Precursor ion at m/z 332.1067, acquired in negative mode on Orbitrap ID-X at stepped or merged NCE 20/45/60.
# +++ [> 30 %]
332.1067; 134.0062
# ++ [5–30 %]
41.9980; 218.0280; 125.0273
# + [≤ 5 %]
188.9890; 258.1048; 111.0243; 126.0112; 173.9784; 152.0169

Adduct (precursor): [M-H]-. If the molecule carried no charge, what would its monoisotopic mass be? 333.1147. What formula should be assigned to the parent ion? C16H18N3O3S-. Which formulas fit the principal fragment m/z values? 41.9980 CNO-. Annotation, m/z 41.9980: CNO-. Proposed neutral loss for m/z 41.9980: C15H18N2O2S. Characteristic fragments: 41.9980 = cyanate. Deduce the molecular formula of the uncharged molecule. C16H19N3O3S. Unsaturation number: 9. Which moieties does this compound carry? amide; methoxy; carbamate; benzene ring; piperidine; thiazole. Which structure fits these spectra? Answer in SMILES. COC(=O)N1CCC(CNC(=O)c2ccc3ncsc3c2)CC1.
